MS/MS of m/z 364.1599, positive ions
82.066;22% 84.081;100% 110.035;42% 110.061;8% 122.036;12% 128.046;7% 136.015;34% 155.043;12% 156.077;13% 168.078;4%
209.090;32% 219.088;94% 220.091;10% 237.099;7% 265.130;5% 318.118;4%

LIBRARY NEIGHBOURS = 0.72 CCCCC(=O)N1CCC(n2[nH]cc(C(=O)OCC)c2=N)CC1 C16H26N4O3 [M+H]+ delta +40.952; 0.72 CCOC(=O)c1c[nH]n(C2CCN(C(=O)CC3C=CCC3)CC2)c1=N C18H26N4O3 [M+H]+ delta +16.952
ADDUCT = [M+H]+
NEUTRAL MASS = 363.1518
CANDIDATE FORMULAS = C11H21F4N5O4 (-0.9 ppm), C14H20F3N5O3 (+2.2 ppm), C13H22FN5O6 (-7.7 ppm), C15H26ClN3O5 (-9.6 ppm), C20H26FNS2 (+9.8 ppm); 71 CHNOPSFCl formulas within 10 ppm
FORMULA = C14H20F3N5O3
FRAGMENTS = 237.099 C10H13N4O3+; 209.090 C8H12F3N2O+; 155.043 C4H6F3N2O+; 136.015 C5H2N3O2+; 128.046 C4H6N3O2+; 110.035 C4H4N3O+; 84.081 C5H10N+; 82.066 C5H8N+
GROUPS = ester; urea; piperidine; pyrazole; trifluoromethyl
SMILES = CCOC(=O)c1c[nH]n(C2CCN(C(=O)NCC(F)(F)F)CC2)c1=N
NAME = ethyl 3-imino-2-{1-[(2,2,2-trifluoroethyl)carbamoyl]piperidin-4-yl}-2,3-dihydro-1H-pyrazole-4-carboxylate
INSTRUMENT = Bruker timsTOF Pro 2
COLLISION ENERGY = 40 eV
CCS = 176.5
